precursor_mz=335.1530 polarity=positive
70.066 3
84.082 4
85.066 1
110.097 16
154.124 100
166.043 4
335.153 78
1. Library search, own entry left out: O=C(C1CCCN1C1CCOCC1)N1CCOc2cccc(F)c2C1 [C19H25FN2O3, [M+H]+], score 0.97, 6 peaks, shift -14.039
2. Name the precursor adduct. [M+H]+
3. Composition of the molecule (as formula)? C18H23ClN2O2
4. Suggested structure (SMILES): O=C(C1CCCN1C1CCOCC1)N1CCc2ccc(Cl)cc21
5. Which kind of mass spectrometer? Bruker timsTOF Pro 2
6. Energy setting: 20/40/60 eV combined
7. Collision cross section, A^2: 180.5
